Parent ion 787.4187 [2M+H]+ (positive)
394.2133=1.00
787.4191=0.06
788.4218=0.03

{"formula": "C23H27N3O3", "fragments": "394.2133 C23H28N3O3+", "rdbe": "12", "instrument": "Bruker timsTOF Pro 2", "collision_energy": "20 eV", "ccs": "287.0"}
